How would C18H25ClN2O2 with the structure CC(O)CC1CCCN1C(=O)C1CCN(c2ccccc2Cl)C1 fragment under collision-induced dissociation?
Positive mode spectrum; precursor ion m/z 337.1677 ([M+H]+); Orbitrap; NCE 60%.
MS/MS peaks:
mz:67.054 int:5 = C5H7+ | mz:69.033 int:30 = C4H5O+ | mz:70.065 int:70 = C4H8N+ | mz:95.085 int:10 = C7H11+ | mz:112.112 int:13 = C7H14N+ | mz:130.122 int:10 = C7H16NO+ | mz:138.010 int:55 = C7H5ClN+ | mz:140.026 int:7 = C7H7ClN+ | mz:144.081 int:6 = C10H10N+ | mz:178.042 int:20 = C10H9ClN+ | mz:180.058 int:100 = C10H11ClN+
